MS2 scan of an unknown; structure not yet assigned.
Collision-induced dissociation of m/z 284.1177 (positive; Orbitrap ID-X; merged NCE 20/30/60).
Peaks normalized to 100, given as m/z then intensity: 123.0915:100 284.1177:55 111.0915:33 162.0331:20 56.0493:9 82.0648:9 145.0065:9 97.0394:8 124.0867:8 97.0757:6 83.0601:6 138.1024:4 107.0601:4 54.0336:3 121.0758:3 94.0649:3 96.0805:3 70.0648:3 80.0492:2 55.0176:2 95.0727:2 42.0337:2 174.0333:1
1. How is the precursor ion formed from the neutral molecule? [M+H]+
2. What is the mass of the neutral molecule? 283.1103
3. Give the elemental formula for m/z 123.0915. C7H11N2+
4. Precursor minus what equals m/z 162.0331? C7H10N2
5. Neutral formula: C11H17N5O2S
6. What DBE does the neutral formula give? 6
7. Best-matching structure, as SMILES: Cc1nn(C)c(C)c1CNS(=O)(=O)c1ccnn1C
